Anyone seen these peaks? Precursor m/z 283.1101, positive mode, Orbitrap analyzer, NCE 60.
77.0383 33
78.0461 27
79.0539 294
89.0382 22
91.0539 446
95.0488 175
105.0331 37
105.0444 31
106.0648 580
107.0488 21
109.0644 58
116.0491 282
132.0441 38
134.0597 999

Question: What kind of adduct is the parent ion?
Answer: [M+H]+
Question: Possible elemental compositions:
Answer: C14H19O4P (+2.6 ppm), C13H21ClF2S (+2.7 ppm), C11H20F2N2S2 (-2.7 ppm), C13H18N2O3S (-3.5 ppm); 15 CHNOPSFCl formulas within 5 ppm
Question: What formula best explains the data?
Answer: C13H18N2O3S
Question: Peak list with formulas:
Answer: 134.0597 C8H8NO+, 116.0491 C8H6N+, 106.0648 C7H8N+, 91.0539 C7H7+, 79.0539 C6H7+
Question: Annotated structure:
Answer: CNc1ccccc1C(=O)N(C)C1CCS(=O)(=O)C1
